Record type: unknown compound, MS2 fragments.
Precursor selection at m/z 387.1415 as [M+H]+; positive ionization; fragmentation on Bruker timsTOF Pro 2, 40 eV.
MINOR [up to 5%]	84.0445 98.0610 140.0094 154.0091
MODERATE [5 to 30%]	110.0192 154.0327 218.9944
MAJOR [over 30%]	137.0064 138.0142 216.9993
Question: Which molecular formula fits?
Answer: C17H26N2O4S2
Question: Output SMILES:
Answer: N(C(=O)c1cc(CS(C)(=O)=O)c(C)s1)C1CCC(=O)NC1C(C)(C)C
